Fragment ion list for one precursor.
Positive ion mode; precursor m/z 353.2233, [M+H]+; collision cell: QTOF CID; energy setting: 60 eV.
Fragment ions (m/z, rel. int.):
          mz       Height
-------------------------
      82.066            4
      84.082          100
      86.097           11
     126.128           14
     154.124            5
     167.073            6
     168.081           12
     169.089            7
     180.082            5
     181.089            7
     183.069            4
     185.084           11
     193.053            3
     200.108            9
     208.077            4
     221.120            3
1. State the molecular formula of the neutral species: C22H28N2O2
2. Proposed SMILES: COc1ccc(-c2ccccc2NC(=O)C2CCCN(C(C)C)C2)cc1
3. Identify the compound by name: N-{4'-methoxy-[1,1'-biphenyl]-2-yl}-1-(propan-2-yl)piperidine-3-carboxamide
